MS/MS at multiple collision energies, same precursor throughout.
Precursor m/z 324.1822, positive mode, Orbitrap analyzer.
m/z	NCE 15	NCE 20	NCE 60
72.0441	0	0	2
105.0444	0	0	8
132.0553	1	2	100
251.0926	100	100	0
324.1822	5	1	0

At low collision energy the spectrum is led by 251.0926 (C14H11N4O+); at high energy, 132.0553 (C7H6N3+) takes over.
1. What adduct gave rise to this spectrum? [M+H]+
2. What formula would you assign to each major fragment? 251.0926 C14H11N4O+; 132.0553 C7H6N3+
3. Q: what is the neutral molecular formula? C18H21N5O
4. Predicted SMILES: CCN(CC)C(=O)c1ccc(NCc2cnc3ccnn3c2)cc1
